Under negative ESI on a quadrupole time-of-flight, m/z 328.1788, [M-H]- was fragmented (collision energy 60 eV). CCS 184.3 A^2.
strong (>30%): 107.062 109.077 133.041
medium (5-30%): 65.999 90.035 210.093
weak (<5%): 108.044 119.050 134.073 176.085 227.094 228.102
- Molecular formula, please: C17H23N5O2
- Putative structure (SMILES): Cc1nn(C)c(C)c1C(=O)Nc1cccc(NC(=O)NC(C)C)c1
- Compound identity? 1,3,5-trimethyl-N-(3-{[(propan-2-yl)carbamoyl]amino}phenyl)-1H-pyrazole-4-carboxamide
